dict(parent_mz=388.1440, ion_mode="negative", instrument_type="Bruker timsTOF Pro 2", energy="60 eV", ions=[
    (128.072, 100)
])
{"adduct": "[M-H]-", "formula": "C20H24ClN3O3", "precursor_ion": "C20H23ClN3O3-", "fragments": "128.072 C6H10NO2-", "smiles": "Cc1ccc(-n2nc(C)c(CC(=O)N3CCCCC3C(=O)O)c2C)cc1Cl"}
